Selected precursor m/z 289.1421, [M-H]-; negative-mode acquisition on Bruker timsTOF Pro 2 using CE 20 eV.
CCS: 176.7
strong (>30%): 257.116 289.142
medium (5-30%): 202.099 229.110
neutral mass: 290.1491
formula: C13H18N6O2
fragments: 257.116 C12H13N6O-; 202.099 C11H12N3O-
name: 2-methoxy-4-[(3S,4S)-3-methoxy-4-(1H-1,2,3-triazol-4-yl)pyrrolidin-1-yl]-6-methylpyrimidine
smiles: COc1nc(C)cc(N2CC(OC)C(c3c[nH]nn3)C2)n1
